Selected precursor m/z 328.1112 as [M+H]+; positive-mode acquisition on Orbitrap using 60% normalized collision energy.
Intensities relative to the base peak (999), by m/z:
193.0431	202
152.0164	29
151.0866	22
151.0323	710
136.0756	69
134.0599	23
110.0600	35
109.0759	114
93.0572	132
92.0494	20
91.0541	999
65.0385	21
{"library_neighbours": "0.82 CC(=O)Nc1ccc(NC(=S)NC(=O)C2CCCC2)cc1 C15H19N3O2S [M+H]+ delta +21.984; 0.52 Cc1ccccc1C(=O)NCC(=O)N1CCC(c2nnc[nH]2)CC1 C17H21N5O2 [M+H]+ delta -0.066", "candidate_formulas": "C17H17N3O2S (-0.7 ppm), C9H21N5O4S2 (+1.3 ppm), C17H14F5N (-2.2 ppm); 29 CHNOPSFCl formulas within 5 ppm", "formula": "C17H17N3O2S", "diagnostic_ions": "91.0541 = benzyl/tropylium", "smiles": "CC(=O)Nc1cccc(NC(=S)NC(=O)Cc2ccccc2)c1"}
